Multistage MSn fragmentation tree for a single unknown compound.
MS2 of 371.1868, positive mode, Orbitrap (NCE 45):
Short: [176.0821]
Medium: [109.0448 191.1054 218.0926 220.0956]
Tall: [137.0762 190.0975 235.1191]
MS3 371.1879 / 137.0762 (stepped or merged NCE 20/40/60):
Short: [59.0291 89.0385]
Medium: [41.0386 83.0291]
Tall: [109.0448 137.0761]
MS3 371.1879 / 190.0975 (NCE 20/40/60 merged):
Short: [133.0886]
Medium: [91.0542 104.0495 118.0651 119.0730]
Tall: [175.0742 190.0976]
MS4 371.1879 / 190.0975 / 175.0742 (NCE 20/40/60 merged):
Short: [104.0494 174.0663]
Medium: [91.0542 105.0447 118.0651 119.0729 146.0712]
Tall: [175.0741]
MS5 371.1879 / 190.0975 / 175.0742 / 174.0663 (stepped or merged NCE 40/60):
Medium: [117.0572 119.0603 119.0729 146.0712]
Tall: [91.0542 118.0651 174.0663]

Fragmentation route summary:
C20H24FN4O2+, minus C11H14N4O2 gives C9H10F+
C20H24FN4O2+, minus C10H12FNO gives C10H12N3O+, minus CH3 gives C9H9N3O+, minus H gives C9H8N3O+
- Ionized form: [M+H]+
- Determine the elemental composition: C20H23FN4O2
- Enter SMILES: Cc1nc2c(c(C)c1CC(=O)NC(C)(C)c1ccc(F)cc1)c(=O)[nH]n2C
